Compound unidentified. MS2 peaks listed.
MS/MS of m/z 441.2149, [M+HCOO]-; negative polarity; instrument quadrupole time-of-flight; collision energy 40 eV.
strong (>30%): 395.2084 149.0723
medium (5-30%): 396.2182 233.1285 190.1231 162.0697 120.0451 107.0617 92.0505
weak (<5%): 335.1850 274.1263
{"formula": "C22H28N4O3", "smiles": "c1(C(=O)NCC(C)(C)C)ccc(C(=O)N2CCC3CCC32c2nnc(C)o2)cc1"}
